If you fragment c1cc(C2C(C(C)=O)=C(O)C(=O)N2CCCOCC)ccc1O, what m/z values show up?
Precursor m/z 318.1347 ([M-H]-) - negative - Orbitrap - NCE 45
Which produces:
- strong, above 30% of base peak: 119.0495	161.0599
- medium, 5-30%: 133.0651	145.0287	147.0443	216.0292	303.1101	318.1334
